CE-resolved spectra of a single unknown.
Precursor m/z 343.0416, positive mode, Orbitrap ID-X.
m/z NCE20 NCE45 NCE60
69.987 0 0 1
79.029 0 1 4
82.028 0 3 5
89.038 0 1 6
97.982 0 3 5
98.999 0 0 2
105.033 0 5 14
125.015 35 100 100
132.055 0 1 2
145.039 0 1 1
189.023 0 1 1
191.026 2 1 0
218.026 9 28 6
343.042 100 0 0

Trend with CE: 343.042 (C16H12ClN4OS+) dominant early, 125.015 (C7H6Cl+) dominant late.
1. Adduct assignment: [M+H]+
2. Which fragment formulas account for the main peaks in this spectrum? 218.026 C9H6N4OS+, 125.015 C7H6Cl+
3. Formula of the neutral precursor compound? C16H11ClN4OS
4. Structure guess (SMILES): Clc1cccc(CSc2nnc3ccc(-c4ccco4)nn23)c1
